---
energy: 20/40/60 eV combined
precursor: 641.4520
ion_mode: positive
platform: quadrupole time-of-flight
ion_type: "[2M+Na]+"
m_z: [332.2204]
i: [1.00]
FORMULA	C18H31NO3
FRAGMENTS	332.2204 C18H31NNaO3+
